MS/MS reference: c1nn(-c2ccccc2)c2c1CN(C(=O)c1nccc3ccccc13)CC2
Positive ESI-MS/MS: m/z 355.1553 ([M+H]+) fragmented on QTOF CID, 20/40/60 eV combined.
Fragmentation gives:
> 30 % at m/z 128.0505 [C9H6N+], 183.0925 [C12H11N2+], 355.1553 [C22H19N4O+].
5–30 % at m/z 129.0580 [C9H7N+], 166.0664 [C12H8N+], 167.0732 [C12H9N+], 168.0696 [C11H8N2+], 171.0927 [C11H11N2+], 182.0848 [C12H10N2+], 185.0718 [C11H9N2O+].
≤ 5 % at m/z 181.0769 [C12H9N2+].
